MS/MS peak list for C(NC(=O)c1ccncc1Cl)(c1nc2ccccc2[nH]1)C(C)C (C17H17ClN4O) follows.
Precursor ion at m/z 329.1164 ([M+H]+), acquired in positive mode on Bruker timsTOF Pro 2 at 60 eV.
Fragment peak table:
92.050 | 28
111.995 | 31 [C5H3ClN+]
119.061 | 40 [C7H7N2+]
131.061 | 36 [C8H7N2+]
132.068 | 86 [C8H8N2+]
157.076 | 72 [C10H9N2+]
158.084 | 100 [C10H10N2+]
173.108 | 47 [C11H13N2+]
Ion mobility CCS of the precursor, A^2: 179.1
